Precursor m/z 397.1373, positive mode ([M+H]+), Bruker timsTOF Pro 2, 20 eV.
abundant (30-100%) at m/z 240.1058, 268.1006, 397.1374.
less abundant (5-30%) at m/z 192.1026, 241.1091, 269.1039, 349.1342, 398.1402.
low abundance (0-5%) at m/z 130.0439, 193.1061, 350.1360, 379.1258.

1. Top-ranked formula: C17H24N4O3S2
2. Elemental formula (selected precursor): C17H25N4O3S2+
3. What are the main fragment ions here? 379.1258 C17H23N4O2S2+, 349.1342 C16H21N4O3S+, 268.1006 C13H18NO3S+, 240.1058 C12H18NO2S+, 192.1026 C11H14NO2+, 130.0439 C4H8N3S+
4. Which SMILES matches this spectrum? S(C)CCC(C(=O)Nc1nnc(CC)s1)N1C(=O)C2CCCCC2C1=O
